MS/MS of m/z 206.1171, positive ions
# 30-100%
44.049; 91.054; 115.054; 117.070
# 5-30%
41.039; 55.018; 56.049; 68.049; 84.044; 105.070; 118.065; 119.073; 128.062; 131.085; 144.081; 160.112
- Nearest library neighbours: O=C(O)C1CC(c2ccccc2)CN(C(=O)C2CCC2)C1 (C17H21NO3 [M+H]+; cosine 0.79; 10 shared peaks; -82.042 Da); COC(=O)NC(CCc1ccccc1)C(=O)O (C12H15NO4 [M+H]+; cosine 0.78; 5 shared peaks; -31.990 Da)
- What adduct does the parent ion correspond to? [M+H]+
- Possible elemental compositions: C7H16ClN5 (+2.0 ppm), C12H15NO2 (-2.2 ppm)
- Formula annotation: C12H15NO2
- Molecular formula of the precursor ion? C12H16NO2+
- In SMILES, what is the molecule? O=C(O)C1CNCC(c2ccccc2)C1
- Instrument: Orbitrap ID-X
- CE: 60% (normalized)
